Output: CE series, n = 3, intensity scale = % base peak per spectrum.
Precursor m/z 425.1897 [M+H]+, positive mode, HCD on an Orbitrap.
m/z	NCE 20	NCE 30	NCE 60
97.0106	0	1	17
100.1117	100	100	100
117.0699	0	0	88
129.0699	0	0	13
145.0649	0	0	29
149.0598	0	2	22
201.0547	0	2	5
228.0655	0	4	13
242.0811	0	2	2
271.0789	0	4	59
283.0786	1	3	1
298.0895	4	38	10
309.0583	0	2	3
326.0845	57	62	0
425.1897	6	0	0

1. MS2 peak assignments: 326.0845 C18H16NO3S+; 298.0895 C17H16NO2S+; 228.0655 C13H10NO3+; 145.0649 C10H9O+; 129.0699 C10H9+; 117.0699 C9H9+; 100.1117 C6H14N+; 97.0106 C5H5S+
2. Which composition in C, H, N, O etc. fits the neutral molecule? C24H28N2O3S
3. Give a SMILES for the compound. Cc1cc(C)c2c(=O)cc(C(=O)NCC(c3cccs3)N3CCCCCC3)oc2c1
